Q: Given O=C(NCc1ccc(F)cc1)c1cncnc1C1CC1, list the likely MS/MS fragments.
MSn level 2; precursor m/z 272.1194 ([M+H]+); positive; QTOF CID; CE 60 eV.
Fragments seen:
ProductMz rel_int   ion
=============================
109.045   100       C7H6F+
83.029    45
148.051   17        C7H6N3O+
119.061   11        C7H7N2+
92.050    10
89.039    5         C7H5+
77.039    4         C6H5+
103.029   4         C6H3N2+
120.057   4
92.037    4         C5H4N2+
121.040   4         C6H5N2O+
105.045   3         C6H5N2+
65.039    3
162.067   3         C8H8N3O+
94.065    2
93.046    2
Collision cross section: 167.4
